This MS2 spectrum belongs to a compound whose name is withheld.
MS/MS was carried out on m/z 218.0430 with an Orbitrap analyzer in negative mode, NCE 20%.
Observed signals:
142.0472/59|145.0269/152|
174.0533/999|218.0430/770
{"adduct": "[M-H]-", "formula": "C9H8F3NO2", "smiles": "O=C(O)CNc1cccc(C(F)(F)F)c1"}
